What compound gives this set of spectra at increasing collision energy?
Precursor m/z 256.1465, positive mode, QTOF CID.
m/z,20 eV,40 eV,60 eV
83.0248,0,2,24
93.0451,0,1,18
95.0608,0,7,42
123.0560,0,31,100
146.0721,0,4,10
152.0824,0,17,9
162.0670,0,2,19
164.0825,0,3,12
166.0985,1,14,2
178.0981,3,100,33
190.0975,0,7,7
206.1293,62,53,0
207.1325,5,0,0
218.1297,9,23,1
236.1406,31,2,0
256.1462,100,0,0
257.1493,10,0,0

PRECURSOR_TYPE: [M+H]+. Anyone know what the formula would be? C12H18FN3O2. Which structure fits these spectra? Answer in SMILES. COc1cc(C)nc(N2CCCC(F)(CO)C2)n1.
